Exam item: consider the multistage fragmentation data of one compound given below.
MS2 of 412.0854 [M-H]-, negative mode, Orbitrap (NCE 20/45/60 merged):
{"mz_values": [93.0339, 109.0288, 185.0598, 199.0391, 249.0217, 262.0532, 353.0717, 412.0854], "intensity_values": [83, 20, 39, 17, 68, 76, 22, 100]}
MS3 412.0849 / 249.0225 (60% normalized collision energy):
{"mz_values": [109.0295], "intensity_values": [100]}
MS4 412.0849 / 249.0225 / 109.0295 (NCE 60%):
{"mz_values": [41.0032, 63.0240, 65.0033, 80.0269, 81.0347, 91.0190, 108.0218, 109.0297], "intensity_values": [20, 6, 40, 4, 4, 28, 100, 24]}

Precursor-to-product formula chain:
C21H18NO6S-, minus C9H9NO2 gives C12H9O4S-, minus C6H4O2S gives C6H5O2-
Neutral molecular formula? C21H19NO6S
Enter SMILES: COc1ccccc1Oc1ccc(S(=O)(=O)NCc2ccc(C(=O)O)cc2)cc1
